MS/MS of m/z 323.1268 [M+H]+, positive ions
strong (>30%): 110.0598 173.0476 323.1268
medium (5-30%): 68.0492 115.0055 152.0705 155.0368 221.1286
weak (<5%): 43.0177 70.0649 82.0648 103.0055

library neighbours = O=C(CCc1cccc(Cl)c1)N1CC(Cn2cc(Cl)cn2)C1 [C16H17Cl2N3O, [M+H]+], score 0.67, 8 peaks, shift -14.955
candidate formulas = C15H19ClN4O2 (-0.4 ppm), C15H18F4O3 (+1.0 ppm), C10H20Cl2N8 (+2.3 ppm), C8H16ClFN10O (+4.4 ppm), C18H17F3O2 (+4.5 ppm); 30 CHNOPSFCl formulas within 5 ppm
formula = C15H19ClN4O2
smiles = Cc1noc(C)c1CCC(=O)N1CC(Cn2cc(Cl)cn2)C1
name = 1-{3-[(4-chloro-1H-pyrazol-1-yl)methyl]azetidin-1-yl}-3-(3,5-dimethyl-1,2-oxazol-4-yl)propan-1-one
instrument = Orbitrap ID-X
collision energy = merged NCE 20/45/60
